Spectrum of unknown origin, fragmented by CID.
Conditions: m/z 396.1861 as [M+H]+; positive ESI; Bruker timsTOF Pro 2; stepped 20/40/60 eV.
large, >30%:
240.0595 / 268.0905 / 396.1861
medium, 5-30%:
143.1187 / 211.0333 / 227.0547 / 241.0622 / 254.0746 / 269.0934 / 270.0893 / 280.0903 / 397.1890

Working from [M+H]+: M = 396.1861 - 1.0073 = 395.1788 Da.
Formula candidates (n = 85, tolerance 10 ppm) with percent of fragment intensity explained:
C21H25N5OS +2.1 ppm, 77%
C26H22FN3 -2.4 ppm, 72%
C18H23F2N5O3 +4.9 ppm, 75%
C23H23F2N3O -5.3 ppm, 77%
Tied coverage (C21H25N5OS / C23H23F2N3O). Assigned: C21H25N5OS | +2.1 ppm | RDBE 12
Diagnostic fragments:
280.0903 C16H14N3S+, loss of C5H12N2O
268.0905 C15H14N3S+, loss of C6H12N2O
254.0746 C14H12N3S+, loss of C7H14N2O
240.0595 C13H10N3S+, loss of C8H16N2O
211.0333 C12H7N2S+, loss of C9H19N3O
143.1187 C7H15N2O+, loss of C14H11N3S
Verdict: CCNC(=O)CN1CCCN(c2ncnc3sc(-c4ccccc4)cc23)CC1 (formula C21H25N5OS).
